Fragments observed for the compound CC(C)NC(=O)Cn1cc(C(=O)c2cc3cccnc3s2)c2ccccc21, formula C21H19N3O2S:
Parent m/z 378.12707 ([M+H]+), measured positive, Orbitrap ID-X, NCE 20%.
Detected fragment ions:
peak_list <- data.frame(mz = c(162.00076, 291.05878, 319.05359, 378.12686),
  intensity = c(100.0, 26.0, 13.0, 94.0))
